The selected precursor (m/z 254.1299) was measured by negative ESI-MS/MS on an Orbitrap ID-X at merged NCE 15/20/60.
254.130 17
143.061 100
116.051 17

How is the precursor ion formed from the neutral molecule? [M-H]-
Neutral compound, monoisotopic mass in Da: 255.1372
Formula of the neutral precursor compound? C15H17N3O
Formula, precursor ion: C15H16N3O-
Structure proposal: c1c(NC(=O)NC2CCCC2)cnc2ccccc12
